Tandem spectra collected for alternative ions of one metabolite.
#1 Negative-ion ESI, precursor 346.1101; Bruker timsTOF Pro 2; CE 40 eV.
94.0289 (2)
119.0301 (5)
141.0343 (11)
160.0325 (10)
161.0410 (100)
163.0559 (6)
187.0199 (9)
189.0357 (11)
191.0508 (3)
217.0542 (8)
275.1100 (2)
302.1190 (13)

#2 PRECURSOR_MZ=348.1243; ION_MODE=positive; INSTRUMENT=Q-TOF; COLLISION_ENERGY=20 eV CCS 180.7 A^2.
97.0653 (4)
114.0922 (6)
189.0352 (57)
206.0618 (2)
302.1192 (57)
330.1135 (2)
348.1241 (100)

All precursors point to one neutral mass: 347.1174 from 346.1101 as [M-H]-, 347.1170 from 348.1243 as [M+H]+.
State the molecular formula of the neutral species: C18H18FNO5. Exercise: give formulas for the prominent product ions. from the [M-H]- precursor, 302.1190 C17H17FNO3-, 189.0357 C11H6FO2-, 161.0410 C10H6FO-, 160.0325 C10H5FO-, 141.0343 C10H5O-. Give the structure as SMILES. O=C(NC(C(=O)O)C1CCCOC1)c1ccc(-c2ccc(F)cc2)o1.
